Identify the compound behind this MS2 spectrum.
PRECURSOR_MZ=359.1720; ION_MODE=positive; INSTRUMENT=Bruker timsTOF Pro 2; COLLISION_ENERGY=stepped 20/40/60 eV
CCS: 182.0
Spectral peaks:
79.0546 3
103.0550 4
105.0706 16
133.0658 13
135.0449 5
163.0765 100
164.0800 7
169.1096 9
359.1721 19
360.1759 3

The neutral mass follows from [M+H]+ as 359.1720 - 1.0073 = 358.1647 Da.
Candidates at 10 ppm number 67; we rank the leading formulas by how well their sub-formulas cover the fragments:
C11H22N10O2S -0.2 ppm, 98%
C15H23FN4O5 -1.5 ppm, 98%
C18H22N4O4 +1.7 ppm, 98%
C16H27N2O5P -2.9 ppm, 98%
C17H27ClN2O4 -3.4 ppm, 98%
Coverage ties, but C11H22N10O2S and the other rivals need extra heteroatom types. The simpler C18H22N4O4 is right (+1.7 ppm; RDBE 10).
Fragment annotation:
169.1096 C7H13N4O+, loss of C11H10O3
163.0765 C10H11O2+, loss of C8H12N4O2
133.0658 C9H9O+, loss of C9H14N4O3
105.0706 C8H9+, loss of C10H14N4O4
103.0550 C8H7+, loss of C10H16N4O4
Candidate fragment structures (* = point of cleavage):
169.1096 *N1CC(OC)C(c2c[nH]nn2)C1
163.0765 *C(C)(C)c1ccc2c(c1)OCO2
Best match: 2-(1,3-dioxaindan-5-yl)-1-[(3S,4S)-3-methoxy-4-(1H-1,2,3-triazol-4-yl)pyrrolidin-1-yl]-2-methylpropan-1-one (C18H22N4O4), SMILES COC1CN(C(=O)C(C)(C)c2ccc3c(c2)OCO3)CC1c1c[nH]nn1
